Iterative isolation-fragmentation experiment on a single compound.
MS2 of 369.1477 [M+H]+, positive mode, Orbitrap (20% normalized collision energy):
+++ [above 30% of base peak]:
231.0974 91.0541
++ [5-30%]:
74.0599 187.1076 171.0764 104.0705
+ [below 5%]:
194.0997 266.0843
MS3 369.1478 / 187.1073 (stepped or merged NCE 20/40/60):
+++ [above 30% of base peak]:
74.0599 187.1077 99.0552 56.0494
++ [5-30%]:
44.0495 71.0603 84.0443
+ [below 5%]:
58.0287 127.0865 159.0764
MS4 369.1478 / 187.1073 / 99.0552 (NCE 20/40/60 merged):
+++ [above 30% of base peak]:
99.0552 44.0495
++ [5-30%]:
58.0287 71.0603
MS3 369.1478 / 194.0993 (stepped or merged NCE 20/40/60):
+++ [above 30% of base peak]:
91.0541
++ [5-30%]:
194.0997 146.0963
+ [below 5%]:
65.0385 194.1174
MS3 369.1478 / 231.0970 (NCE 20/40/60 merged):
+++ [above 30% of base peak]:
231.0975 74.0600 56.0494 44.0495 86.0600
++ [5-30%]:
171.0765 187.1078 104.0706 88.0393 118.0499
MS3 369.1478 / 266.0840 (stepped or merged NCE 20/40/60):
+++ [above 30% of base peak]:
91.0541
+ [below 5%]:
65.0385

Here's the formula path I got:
C17H25N2O5S+, minus C9H10O2S gives C8H15N2O3+
C17H25N2O5S+, minus C6H9NO5 gives C11H16NS+
C17H25N2O5S+, minus C8H10S gives C9H15N2O5+
C17H25N2O5S+, minus C4H9NO2 gives C13H16NO3S+
{"formula": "C17H24N2O5S", "smiles": "C(CSC)C(NC(=O)OCc1ccccc1)C(=O)NC(C)C(=O)OC"}
